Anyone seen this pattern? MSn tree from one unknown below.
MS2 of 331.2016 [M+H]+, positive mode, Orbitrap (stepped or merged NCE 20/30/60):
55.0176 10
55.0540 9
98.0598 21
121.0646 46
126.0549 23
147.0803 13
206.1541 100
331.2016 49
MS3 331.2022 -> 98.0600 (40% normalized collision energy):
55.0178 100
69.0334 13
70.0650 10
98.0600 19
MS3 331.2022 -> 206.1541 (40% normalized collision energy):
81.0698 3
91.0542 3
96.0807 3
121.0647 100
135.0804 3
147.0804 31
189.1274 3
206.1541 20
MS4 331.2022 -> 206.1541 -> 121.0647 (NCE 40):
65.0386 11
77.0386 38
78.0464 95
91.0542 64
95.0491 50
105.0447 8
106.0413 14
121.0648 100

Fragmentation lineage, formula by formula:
C19H27N2O3+ -(C14H19NO2)-> C5H8NO+
C19H27N2O3+ -(C6H7NO2)-> C13H20NO+ -(C5H11N)-> C8H9O+
Deduce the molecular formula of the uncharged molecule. C19H26N2O3
Structure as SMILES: COc1ccc(CC2CCCN(C(=O)C3CCNC(=O)C3)C2)cc1
